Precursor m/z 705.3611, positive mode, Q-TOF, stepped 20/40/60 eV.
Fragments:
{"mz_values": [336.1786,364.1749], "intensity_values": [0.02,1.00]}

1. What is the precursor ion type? [2M+Na]+
2. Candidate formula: C18H23N5O2
3. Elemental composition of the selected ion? C36H46N10NaO4+
4. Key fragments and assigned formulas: 364.1749 C18H23N5NaO2+
5. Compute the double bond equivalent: 10
